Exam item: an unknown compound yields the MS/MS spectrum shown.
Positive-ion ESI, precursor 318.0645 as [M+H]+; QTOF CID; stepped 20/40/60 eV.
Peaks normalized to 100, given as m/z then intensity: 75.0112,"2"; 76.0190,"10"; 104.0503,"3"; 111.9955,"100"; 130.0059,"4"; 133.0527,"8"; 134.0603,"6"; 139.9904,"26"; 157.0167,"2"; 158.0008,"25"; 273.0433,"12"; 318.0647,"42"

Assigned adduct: [M+H]+. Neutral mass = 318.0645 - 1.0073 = 317.0572 Da.
formula_candidates=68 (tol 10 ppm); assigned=C15H12ClN3O3; error=+1.6 ppm; rdbe=11
Proposed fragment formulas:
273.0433 C14H10ClN2O2+, loss of formamide (or NH3 + CO) (CH3NO)
139.9904 C6H3ClNO+, loss of C9H10N2O2
134.0603 C8H8NO+, loss of C7H5ClN2O2
111.9955 C5H3ClN+, loss of C10H10N2O3
104.0503 C7H6N+, loss of C8H7ClN2O3
76.0190 C5H2N+, loss of C10H11ClN2O3
Fragment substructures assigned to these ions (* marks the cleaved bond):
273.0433 *C1CN(C(=O)c2cc(Cl)ccn2)c2ccccc2O1
139.9904 *C(=O)c1cc(Cl)ccn1
134.0603 *C1CN(*)c2ccccc2O1
111.9955 *c1cc(Cl)ccn1
Note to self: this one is NC(=O)C1CN(C(=O)c2cc(Cl)ccn2)c2ccccc2O1, C15H12ClN3O3.
